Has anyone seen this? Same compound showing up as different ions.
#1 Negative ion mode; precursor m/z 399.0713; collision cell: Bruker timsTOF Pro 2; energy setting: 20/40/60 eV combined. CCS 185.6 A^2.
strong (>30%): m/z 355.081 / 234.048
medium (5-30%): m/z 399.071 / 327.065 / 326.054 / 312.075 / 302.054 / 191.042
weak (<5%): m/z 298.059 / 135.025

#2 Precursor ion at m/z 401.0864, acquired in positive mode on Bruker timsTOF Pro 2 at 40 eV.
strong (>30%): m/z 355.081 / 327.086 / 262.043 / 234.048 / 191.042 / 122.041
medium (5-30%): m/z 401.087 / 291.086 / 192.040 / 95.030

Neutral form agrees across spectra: 400.0786 from 399.0713 as [M-H]-, 400.0791 from 401.0864 as [M+H]+.
State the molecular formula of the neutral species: C19H11F3N4O3
Fragment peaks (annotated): from the [M-H]- precursor, 355.081 C18H10F3N4O-; 326.054 C17H7F3N3O-
Output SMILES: O=C(O)CCc1nc2cc(F)c(F)cc2c2nc(=O)c(-c3ccc(F)cc3)nn12
Common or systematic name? 3-[9,10-difluoro-3-(4-fluorophenyl)-2-oxo-2H-[1,2,4]triazino[2,3-c]quinazolin-6-yl]propanoic acid
